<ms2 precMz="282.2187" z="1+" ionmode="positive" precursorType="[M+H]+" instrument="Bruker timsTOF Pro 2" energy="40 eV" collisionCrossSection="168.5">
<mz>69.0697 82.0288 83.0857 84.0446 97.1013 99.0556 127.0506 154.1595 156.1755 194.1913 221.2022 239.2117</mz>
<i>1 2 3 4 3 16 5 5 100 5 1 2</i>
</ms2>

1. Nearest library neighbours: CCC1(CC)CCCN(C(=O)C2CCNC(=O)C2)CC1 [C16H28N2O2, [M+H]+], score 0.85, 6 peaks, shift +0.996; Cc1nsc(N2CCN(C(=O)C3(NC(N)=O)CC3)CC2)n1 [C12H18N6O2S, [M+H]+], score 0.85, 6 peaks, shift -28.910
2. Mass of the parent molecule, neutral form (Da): 281.2103
3. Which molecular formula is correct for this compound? C15H27N3O2
4. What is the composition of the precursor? C15H28N3O2+
5. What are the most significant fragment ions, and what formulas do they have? 156.1755 C10H22N+; 154.1595 C10H20N+; 99.0556 C4H7N2O+
6. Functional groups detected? amide, urea
7. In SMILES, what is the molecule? CCC1(CC)CCCN(C(=O)C2(NC(N)=O)CC2)CC1
